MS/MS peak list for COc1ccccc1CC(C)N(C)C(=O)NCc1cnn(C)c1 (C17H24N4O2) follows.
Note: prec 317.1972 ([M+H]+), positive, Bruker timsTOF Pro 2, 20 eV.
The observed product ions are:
- Intense (> 30 %): 149.097 [C10H13O+], 206.118 [C12H16NO2+]
- Moderate (5–30 %): 83.061 [C4H7N2+], 121.065 [C8H9O+], 180.139 [C11H18NO+], 235.145 [C13H19N2O2+]
- Faint (≤ 5 %): 95.061 [C5H7N2+], 317.198 [C17H25N4O2+]
